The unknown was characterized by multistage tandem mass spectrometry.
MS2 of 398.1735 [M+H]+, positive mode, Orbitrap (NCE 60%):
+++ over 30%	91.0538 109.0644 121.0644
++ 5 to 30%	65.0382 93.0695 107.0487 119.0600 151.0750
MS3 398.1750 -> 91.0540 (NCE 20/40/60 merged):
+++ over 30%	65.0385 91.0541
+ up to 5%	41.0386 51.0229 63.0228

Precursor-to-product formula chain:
C26H24NO3+ -(C19H17NO3)-> C7H7+
FORMULA	C26H23NO3
SMILES	COc1ccccc1Cn1cc(C(=O)c2ccc(C)c(C)c2)c(=O)c2ccccc21
